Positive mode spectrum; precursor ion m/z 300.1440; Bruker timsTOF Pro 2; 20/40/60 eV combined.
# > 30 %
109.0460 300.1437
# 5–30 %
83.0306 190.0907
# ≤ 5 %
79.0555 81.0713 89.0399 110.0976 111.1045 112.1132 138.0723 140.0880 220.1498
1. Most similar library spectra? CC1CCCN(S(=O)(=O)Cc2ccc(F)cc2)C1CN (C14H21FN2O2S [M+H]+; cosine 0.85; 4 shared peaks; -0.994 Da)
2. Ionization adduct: [M+H]+
3. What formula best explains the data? C15H22FNO2S
4. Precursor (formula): C15H23FNO2S+
5. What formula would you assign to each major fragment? 190.0907 C8H16NO2S+; 109.0460 C7H6F+; 81.0713 C6H9+
6. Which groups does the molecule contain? sulfone, tertiary amine, benzene ring, aryl fluoride
7. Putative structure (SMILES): CN(Cc1cccc(F)c1)C1CCCCC1S(C)(=O)=O
